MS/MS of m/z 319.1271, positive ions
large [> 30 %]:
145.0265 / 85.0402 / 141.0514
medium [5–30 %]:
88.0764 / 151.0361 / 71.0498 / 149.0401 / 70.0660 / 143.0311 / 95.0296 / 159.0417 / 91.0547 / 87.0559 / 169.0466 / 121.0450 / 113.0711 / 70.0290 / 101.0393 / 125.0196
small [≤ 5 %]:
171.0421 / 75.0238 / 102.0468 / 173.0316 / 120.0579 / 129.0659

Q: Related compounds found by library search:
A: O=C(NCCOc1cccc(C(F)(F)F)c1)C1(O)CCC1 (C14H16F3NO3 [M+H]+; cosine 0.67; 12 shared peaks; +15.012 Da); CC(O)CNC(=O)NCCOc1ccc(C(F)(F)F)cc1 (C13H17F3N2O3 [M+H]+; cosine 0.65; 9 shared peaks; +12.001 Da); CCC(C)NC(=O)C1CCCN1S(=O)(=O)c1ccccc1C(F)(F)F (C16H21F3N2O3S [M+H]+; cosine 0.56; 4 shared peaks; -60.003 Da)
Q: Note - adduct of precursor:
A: [M+H]+
Q: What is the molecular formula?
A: C14H17F3N2O3
Q: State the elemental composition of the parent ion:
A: C14H18F3N2O3+
Q: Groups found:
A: urea, benzene ring, trifluoromethyl
Q: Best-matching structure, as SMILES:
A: O=C(NCCOc1ccc(C(F)(F)F)cc1)NC1CCOC1
Q: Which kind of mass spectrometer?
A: Bruker timsTOF Pro 2
Q: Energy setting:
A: 60 eV
Q: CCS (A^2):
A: 172.9
